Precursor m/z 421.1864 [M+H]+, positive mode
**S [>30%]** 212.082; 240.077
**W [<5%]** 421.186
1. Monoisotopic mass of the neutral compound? 420.1798
2. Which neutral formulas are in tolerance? C23H24N4O4 (-1.5 ppm), C16H26F6N4S (+2.1 ppm), C15H31ClF2N4O3S (+4.2 ppm); 74 CHNOPSFCl formulas within 5 ppm
3. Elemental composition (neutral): C23H24N4O4
4. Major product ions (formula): 240.077 C13H10N3O2+, 212.082 C12H10N3O+
5. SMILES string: COc1ccc(CCNC(=O)Cn2c(-c3nnc(C)o3)cc3ccccc32)cc1OC
6. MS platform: Orbitrap ID-X
7. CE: 20% (normalized)
